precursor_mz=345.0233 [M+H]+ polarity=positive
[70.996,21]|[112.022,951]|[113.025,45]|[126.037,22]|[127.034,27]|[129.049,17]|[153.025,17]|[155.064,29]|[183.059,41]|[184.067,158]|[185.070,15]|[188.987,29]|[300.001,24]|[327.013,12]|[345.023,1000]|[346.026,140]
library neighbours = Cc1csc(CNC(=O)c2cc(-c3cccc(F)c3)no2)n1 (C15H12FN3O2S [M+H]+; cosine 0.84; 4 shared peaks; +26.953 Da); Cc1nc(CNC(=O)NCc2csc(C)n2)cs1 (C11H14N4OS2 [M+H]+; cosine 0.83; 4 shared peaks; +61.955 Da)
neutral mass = 344.0153
candidate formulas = C11H9ClN4O7 (+0.1 ppm), C8H9F5O9 (-1.9 ppm), C14H14Cl2N2O2S (+2.1 ppm); 143 CHNOPSFCl formulas within 10 ppm
formula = C14H14Cl2N2O2S
fragments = 184.067 C8H12N2OS+; 183.059 C8H11N2OS+; 112.022 C5H6NS+
groups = amide, benzene ring, thiazole, aryl chloride
smiles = Cc1nc(CNC(=O)C(C)Oc2cccc(Cl)c2Cl)cs1
instrument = Bruker timsTOF Pro 2
collision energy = 20 eV
ccs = 175.8
